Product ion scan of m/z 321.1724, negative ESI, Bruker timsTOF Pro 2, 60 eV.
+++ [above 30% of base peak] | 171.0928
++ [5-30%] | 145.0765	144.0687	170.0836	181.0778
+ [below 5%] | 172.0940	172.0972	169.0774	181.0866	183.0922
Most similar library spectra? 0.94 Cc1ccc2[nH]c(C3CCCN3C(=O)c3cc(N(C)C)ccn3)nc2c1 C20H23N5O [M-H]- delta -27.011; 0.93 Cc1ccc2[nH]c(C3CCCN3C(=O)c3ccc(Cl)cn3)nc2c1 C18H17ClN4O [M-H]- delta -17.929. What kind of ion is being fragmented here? [M-H]-. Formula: C19H22N4O. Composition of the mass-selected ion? C19H21N4O-. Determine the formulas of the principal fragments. 181.0778 C12H9N2-; 171.0928 C11H11N2-; 170.0836 C11H10N2-; 145.0765 C9H9N2-; 144.0687 C9H8N2-. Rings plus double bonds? 11. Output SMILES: Cc1ccc2[nH]c(C3CCCN3C(=O)c3ccc(C)n3C)nc2c1. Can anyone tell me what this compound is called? 2-[1-(1,5-dimethyl-1H-pyrrole-2-carbonyl)pyrrolidin-2-yl]-5-methyl-1H-1,3-benzodiazole.
